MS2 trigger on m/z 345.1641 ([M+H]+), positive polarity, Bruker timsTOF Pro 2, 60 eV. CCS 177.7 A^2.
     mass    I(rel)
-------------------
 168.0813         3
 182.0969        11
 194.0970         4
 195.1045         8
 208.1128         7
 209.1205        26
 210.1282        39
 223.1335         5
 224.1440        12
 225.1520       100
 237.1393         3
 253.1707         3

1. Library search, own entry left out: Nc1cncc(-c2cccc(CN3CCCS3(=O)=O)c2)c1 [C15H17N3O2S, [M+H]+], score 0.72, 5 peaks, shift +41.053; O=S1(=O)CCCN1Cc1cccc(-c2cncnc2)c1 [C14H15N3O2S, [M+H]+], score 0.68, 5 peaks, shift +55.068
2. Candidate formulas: C11H26ClFN6OS (+2.0 ppm), C19H24N2O2S (+2.8 ppm), C15H24N2O7 (-4.4 ppm), C16H28N2O2S2 (-7.0 ppm); 64 CHNOPSFCl formulas within 10 ppm
3. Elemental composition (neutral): C19H24N2O2S
4. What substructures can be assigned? sulfonamide; benzene ring; pyridine
5. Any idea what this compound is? 2-{[3-(6-tert-butylpyridin-2-yl)phenyl]methyl}-1lambda6,2-thiazolidine-1,1-dione
6. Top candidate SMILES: CC(C)(C)c1cccc(-c2cccc(CN3CCCS3(=O)=O)c2)n1
